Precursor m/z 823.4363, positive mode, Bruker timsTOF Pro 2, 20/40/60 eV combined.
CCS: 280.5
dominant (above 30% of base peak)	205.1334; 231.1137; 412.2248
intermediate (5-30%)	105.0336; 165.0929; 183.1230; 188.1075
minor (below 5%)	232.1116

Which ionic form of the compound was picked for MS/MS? [2M+H]+
Determine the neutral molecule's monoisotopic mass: 411.2158
MolecularFormula: C23H29N3O4
Which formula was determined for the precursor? C46H59N6O8+
Peak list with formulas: 412.2248 C23H30N3O4+; 231.1137 C13H15N2O2+; 205.1334 C12H17N2O+; 165.0929 C10H13O2+; 105.0336 C7H5O+
Please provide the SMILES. C(Cc1ccc(OC)c(OC)c1)NC(=O)NC1CCN(C(=O)c2ccccc2)CC1
